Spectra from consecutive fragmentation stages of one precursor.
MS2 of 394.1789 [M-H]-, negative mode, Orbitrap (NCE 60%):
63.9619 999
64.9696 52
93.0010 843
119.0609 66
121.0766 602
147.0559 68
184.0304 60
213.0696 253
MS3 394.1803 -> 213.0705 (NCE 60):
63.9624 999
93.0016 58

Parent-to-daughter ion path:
C19H28N3O4S- -(C10H15NO2)-> C9H13N2O2S-
formula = C19H29N3O4S
smiles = CCS(=O)(=O)Nc1ccc(NC(=O)NC2C(C)C(OC)C23CCC3)cc1C
